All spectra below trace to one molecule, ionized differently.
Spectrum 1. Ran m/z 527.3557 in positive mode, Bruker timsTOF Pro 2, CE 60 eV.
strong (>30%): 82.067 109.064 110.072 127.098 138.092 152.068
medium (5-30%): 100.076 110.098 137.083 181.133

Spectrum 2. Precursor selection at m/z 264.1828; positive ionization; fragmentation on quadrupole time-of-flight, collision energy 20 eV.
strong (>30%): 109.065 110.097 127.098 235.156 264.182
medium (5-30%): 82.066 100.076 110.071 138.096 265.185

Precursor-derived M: 263.1742 from 527.3557 as [2M+H]+; 263.1755 from 264.1828 as [M+H]+.
{"formula": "C13H21N5O", "fragments": "from the [M+H]+ precursor, 235.156 C12H19N4O+; 127.098 C5H11N4+; 110.097 C7H12N+; 109.065 C7H9O+; 82.066 C5H8N+", "smiles": "CCn1cc(CNC(=O)C2NCC23CCCC3)nn1"}
